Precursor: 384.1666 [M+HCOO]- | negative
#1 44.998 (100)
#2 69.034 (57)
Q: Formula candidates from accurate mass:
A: C17H25NO6 (+0.6 ppm), C15H27F2NO3S (+1.3 ppm), C12H26ClN5O4 (+3.1 ppm); 17 CHNOPSFCl formulas within 5 ppm
Q: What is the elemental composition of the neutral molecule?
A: C17H25NO6
Q: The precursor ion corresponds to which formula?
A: C18H26NO8-
Q: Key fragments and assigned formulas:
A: 69.034 C4H5O-; 44.998 CHO2-
Q: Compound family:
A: Piperidines / Piperidinones
Q: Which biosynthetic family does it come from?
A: Alkaloids > Lysine alkaloids > Piperidine alkaloids
Q: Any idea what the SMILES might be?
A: CC(=O)OC1(C)CC(C)C(=O)C(C(O)CC2CC(=O)NC(=O)C2)C1
Q: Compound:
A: Acetoxycycloheximide
Q: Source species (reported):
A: Streptomyces pulveraceus
Q: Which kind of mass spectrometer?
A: Orbitrap ID-X
Q: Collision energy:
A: NCE 60
